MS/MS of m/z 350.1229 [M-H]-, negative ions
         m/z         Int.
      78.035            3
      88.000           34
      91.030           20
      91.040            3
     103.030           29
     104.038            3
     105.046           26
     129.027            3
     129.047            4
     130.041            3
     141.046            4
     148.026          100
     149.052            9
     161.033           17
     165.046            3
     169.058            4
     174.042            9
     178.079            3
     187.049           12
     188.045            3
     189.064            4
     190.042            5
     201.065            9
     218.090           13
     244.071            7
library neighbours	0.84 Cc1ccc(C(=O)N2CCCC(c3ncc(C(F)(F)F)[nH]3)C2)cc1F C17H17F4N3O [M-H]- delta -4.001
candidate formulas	C16H16F3N5O (-1.5 ppm), C13H17F4N5O2 (-4.7 ppm), C12H18N9O2P (-5.5 ppm), C13H18ClN9O (-6.0 ppm); 68 CHNOPSFCl formulas within 10 ppm
formula	C16H16F3N5O
fragments	218.090 C9H11F3N3-, 161.033 C6H4F3N2-, 105.046 C6H5N2-, 103.030 C6H3N2-, 91.030 C5H3N2-
rdbe	10
smiles	Cn1cc(C#N)cc1C(=O)N1CCCC(c2ncc(C(F)(F)F)[nH]2)C1
name	1-methyl-5-{3-[5-(trifluoromethyl)-1H-imidazol-2-yl]piperidine-1-carbonyl}-1H-pyrrole-3-carbonitrile
instrument	Bruker timsTOF Pro 2
collision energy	60 eV
ccs	173.8
